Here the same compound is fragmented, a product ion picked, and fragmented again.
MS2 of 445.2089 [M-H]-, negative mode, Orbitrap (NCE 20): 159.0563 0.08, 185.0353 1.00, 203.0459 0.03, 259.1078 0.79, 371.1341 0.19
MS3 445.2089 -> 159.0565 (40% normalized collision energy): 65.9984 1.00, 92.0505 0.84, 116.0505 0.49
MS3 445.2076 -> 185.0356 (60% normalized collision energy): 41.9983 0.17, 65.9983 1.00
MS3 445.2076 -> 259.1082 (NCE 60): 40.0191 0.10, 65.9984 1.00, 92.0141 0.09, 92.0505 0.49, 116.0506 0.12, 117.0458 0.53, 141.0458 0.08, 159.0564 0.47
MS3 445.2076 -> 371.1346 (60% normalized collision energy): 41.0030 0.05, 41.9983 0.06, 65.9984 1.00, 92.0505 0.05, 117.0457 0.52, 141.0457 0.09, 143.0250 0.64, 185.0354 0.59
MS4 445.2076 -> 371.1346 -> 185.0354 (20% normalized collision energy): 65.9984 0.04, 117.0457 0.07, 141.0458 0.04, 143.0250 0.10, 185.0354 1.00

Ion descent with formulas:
C22H29N4O6- -(C13H22N2O5)-> C9H7N2O-
C22H29N4O6- -(C12H24N2O4)-> C10H5N2O2-
C22H29N4O6- -(C8H14N2O3)-> C14H15N2O3-
C22H29N4O6- -(C4H10O)-> C18H19N4O5- -(C8H14N2O3)-> C10H5N2O2-
Formula: C22H30N4O6
Class: Phenylcarbamic acid esters
Smiles: CC(C)(C)OC(=O)Nc1ccc(-c2cc(C(=O)NCCCCCCC(=O)NO)no2)cc1
